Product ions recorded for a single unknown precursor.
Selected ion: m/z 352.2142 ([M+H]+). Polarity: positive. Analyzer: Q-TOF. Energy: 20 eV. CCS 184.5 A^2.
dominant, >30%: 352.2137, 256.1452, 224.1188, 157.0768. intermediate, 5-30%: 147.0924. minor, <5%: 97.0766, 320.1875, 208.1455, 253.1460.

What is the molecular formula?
C20H25N5O
2D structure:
COC1CC(c2nc(C)c(C)[nH]2)N(Cc2nccn2-c2ccccc2)C1
